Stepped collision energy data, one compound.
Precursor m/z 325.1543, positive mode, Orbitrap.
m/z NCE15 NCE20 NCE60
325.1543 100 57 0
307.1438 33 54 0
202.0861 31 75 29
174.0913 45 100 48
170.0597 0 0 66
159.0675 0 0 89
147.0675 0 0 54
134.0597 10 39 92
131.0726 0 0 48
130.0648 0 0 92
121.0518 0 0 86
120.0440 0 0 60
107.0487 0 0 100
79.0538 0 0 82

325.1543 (C19H21N2O3+) dominates at low energy and 107.0487 (C7H7O+) at high energy.
Adduct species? [M+H]+. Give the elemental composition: C19H20N2O3. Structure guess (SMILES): COc1ccccc1NC1C=CC(=O)C1Nc1ccccc1OC.
